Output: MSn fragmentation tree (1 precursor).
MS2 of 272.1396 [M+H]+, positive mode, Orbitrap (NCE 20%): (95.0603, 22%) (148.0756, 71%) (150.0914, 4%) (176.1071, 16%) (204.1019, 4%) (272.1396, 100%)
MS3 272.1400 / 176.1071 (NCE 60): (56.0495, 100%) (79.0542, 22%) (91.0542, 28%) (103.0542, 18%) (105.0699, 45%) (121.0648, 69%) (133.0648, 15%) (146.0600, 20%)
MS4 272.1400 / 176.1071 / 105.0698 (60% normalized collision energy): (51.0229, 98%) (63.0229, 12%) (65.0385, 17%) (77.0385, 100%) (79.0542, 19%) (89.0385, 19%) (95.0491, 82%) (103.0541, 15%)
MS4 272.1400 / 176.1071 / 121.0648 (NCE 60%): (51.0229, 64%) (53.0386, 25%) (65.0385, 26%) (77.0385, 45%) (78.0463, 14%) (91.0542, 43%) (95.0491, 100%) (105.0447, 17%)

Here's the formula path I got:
C15H18N3O2+, minus C4H4N2O gives C11H14NO+, minus C3H5NO gives C8H9+
C15H18N3O2+, minus C4H4N2O gives C11H14NO+, minus C3H5N gives C8H9O+
Formula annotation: C15H17N3O2. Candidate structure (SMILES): CC(C(=O)N1CCc2ccc(O)cc2C1)n1cccn1.
